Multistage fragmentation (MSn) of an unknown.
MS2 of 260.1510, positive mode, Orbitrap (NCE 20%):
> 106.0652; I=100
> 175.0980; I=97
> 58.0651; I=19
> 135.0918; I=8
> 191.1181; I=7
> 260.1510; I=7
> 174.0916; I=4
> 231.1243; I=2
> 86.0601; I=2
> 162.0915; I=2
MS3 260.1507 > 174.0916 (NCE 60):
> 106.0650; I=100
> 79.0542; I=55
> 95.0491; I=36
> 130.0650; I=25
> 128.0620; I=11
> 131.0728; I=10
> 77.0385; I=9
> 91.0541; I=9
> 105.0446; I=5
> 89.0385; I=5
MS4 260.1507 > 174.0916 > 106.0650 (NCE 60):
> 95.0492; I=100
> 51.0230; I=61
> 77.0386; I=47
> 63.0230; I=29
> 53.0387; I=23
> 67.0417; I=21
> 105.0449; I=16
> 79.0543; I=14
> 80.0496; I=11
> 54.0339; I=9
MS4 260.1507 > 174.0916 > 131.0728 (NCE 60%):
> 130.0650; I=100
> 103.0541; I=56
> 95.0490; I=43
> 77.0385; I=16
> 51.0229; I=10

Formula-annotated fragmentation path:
C13H18N5O+ -(C2H6N4)-> C11H12NO+ -(C4H4O)-> C7H8N+
C13H18N5O+ -(C2H6N4)-> C11H12NO+ -(C2H3O)-> C9H9N+
ADDUCT: [M+H]+
FORMULA: C13H17N5O
SMILES: CC(CN)C(=O)Nc1cccc(Cn2cncn2)c1
